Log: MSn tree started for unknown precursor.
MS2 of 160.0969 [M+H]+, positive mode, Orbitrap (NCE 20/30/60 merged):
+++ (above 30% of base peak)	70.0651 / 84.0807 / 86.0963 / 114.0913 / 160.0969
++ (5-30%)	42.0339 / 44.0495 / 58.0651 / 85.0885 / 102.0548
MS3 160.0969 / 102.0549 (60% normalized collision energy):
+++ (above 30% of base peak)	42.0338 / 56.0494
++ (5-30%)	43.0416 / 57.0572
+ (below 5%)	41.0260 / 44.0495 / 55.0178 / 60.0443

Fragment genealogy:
C7H14NO3+, minus C3H6O gives C4H8NO2+
FORMULA	C7H13NO3
SMILES	CC1CN(C)CC(C(=O)O)O1
